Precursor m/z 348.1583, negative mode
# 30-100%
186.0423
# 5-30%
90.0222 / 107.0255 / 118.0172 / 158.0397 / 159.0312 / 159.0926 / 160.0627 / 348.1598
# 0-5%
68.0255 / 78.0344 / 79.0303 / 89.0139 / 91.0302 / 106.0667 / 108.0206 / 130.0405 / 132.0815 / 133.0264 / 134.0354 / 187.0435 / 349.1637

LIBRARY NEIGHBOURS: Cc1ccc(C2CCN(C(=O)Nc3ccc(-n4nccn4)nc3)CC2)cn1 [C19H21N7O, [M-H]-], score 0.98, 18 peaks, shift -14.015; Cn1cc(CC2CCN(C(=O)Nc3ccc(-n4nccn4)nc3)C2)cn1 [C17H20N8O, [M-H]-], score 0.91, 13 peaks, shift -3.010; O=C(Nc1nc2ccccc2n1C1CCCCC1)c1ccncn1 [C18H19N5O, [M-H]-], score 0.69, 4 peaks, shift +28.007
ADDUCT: [M-H]-
NEUTRAL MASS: 349.1651
CANDIDATE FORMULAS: C18H19N7O (+1.3 ppm), C16H24N5O2P (-3.4 ppm), C14H27N3O5S (-4.5 ppm), C14H27ClF3NO3 (+6.9 ppm), C20H28ClNS (+7.1 ppm); 50 CHNOPSFCl formulas within 10 ppm
FORMULA: C18H19N7O
FRAGMENTS: 186.0423 C8H4N5O-; 160.0627 C7H6N5-; 159.0926 C10H11N2-; 90.0222 C5H2N2-
RDBE: 13
SMILES: O=C(Nc1ccc(-n2nccn2)nc1)N1CCC(c2cccnc2)CC1
INSTRUMENT: Bruker timsTOF Pro 2
COLLISION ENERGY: 40 eV
CCS: 194.3
